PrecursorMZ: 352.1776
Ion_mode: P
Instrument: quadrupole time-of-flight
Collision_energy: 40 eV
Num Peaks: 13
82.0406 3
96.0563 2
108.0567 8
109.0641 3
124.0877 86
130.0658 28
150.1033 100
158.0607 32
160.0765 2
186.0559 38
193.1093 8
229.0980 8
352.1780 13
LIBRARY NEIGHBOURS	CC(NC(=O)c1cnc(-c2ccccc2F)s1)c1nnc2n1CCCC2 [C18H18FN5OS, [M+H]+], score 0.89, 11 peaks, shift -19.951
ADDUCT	[M+H]+
NEUTRAL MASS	351.1695
FORMULA	C19H21N5O2
FRAGMENTS	186.0559 C11H8NO2+, 150.1033 C8H12N3+, 124.0877 C6H10N3+
SMILES	Cc1nc(-c2ccccc2)oc1C(=O)NC(C)c1nnc2n1CCCC2
